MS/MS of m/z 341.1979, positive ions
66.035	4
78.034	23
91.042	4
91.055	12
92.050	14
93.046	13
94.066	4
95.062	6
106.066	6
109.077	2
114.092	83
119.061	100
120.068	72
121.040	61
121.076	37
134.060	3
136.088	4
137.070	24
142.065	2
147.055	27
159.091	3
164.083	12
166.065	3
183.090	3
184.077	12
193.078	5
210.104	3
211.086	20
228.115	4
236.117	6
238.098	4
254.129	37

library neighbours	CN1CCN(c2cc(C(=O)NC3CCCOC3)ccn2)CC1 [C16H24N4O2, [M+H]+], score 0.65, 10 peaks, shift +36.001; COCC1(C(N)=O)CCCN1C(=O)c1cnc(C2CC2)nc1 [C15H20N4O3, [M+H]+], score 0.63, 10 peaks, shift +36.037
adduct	[M+H]+
formula	C19H24N4O2
smiles	Cc1ccc(NC(=O)c2ccc(NCCNC(=O)C(C)C)nc2)cc1
instrument	Bruker timsTOF Pro 2
collision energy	60 eV
ccs	193.9
